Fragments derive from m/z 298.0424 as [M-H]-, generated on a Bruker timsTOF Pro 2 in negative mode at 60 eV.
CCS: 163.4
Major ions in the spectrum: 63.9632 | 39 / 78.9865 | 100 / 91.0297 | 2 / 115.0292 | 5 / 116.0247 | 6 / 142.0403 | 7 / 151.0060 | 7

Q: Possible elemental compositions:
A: C12H14ClN3O2S (+0.5 ppm), C20H10ClN (-1.7 ppm), C9H12ClF2N3O4 (+4.1 ppm), C7H14FN5O3S2 (-8.5 ppm); 53 CHNOPSFCl formulas within 10 ppm
Q: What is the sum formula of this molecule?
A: C12H14ClN3O2S
Q: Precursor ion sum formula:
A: C12H13ClN3O2S-
Q: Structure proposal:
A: CC(Nc1ncc(C#N)cc1Cl)C1(S(C)(=O)=O)CC1
